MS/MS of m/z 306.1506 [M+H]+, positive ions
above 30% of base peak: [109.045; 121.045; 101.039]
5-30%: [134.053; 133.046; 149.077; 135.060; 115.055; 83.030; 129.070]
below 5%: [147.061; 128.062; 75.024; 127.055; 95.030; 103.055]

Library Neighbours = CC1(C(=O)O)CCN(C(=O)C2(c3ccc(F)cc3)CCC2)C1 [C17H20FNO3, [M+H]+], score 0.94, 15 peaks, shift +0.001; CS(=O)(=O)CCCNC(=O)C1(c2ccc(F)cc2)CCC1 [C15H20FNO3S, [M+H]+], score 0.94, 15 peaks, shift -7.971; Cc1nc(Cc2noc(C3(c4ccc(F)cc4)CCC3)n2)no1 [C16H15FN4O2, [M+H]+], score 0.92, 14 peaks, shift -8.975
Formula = C17H20FNO3
Fragments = 149.077 C10H10F+, 134.053 C9H7F+, 133.046 C9H6F+, 121.045 C8H6F+, 109.045 C7H6F+
Smiles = CC1(C(=O)O)CCN(C(=O)C2(c3cccc(F)c3)CCC2)C1
Name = 1-[1-(3-fluorophenyl)cyclobutanecarbonyl]-3-methylpyrrolidine-3-carboxylic acid
Instrument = Bruker timsTOF Pro 2
Collision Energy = 60 eV
Ccs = 166.7
